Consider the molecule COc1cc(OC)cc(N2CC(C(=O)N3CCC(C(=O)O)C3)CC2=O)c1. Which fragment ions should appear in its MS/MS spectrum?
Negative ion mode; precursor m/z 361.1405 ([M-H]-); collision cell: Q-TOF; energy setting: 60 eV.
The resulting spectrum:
|mz|I [%]|Annotation|
|---|---|---|
|98.024|100|C4H4NO2-|
|70.029|11|C3H4NO-|
|152.072|10|C8H10NO2-|
|114.055|8|C5H8NO2-|
|137.048|6|C7H7NO2-|
|124.076|4|C7H10NO-|
|82.029|4|C4H4NO-|
